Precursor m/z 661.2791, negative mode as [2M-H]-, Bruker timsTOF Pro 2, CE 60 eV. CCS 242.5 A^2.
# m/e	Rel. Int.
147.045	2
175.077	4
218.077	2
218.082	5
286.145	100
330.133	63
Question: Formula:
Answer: C18H21NO5
Question: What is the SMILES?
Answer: O=C(O)C1CCCN(C(=O)C2CC2c2ccc3c(c2)OCCO3)C1
